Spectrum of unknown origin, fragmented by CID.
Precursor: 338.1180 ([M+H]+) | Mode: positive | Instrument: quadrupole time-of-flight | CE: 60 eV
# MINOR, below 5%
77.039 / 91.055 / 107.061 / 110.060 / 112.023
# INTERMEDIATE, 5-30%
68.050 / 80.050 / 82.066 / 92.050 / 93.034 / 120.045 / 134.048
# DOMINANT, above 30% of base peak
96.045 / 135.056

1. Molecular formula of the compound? C15H19N3O4S
2. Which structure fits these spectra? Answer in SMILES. c1cccc(-c2noc(CC3CNCCS3(=O)=O)n2)c1OCC
